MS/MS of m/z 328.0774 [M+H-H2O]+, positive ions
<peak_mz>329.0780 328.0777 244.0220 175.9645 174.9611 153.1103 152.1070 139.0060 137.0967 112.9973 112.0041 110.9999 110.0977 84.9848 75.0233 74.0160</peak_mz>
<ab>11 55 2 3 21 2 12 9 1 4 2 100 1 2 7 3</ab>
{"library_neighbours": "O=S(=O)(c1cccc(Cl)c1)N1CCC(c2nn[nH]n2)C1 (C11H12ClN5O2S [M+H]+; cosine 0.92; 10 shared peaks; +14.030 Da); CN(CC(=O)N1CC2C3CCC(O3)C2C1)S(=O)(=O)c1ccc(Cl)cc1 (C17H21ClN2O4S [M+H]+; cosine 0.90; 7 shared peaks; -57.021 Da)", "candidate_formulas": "C15H20ClNO4S (+1.5 ppm), C11H20ClNO9 (-5.7 ppm), C7H16ClF4N5O4 (-5.8 ppm); 91 CHNOPSFCl formulas within 10 ppm", "formula": "C15H20ClNO4S", "precursor_ion": "C15H19ClNO3S+", "smiles": "O=C(O)CCCC1CCCCN1S(=O)(=O)c1ccc(Cl)cc1", "instrument": "Bruker timsTOF Pro 2", "collision_energy": "stepped 20/40/60 eV", "ccs": "171.6"}
